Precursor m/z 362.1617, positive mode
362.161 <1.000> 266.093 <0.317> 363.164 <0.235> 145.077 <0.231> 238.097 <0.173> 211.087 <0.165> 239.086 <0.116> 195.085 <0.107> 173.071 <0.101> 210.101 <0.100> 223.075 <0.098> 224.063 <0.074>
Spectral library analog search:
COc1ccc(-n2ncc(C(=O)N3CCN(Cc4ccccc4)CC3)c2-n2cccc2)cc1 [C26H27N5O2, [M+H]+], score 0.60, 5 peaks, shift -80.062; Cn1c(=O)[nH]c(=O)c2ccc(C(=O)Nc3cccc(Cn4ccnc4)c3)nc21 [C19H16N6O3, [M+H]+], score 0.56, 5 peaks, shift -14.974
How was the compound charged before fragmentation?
[M+H]+
Neutral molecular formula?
C20H19N5O2
Please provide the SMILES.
Cc1ncn(Cc2cccc(NC(=O)c3cc(-c4ccco4)[nH]n3)c2)c1C
Instrument:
Bruker timsTOF Pro 2
Which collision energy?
stepped 20/40/60 eV
Collision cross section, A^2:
194.9
